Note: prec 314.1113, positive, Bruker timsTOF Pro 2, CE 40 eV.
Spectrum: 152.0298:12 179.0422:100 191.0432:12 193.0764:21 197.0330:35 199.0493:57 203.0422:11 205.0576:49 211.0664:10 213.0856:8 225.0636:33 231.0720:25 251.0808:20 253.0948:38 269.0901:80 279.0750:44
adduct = [M+H]+
neutral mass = 313.1038
precursor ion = C14H15F3N3O2+
neutral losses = CH3NO (formamide (or NH3 + CO)) to 269.0901
formula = C14H14F3N3O2
rdbe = 8
smiles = N#Cc1cc(N2CCCC(O)(C(N)=O)C2)ccc1C(F)(F)F
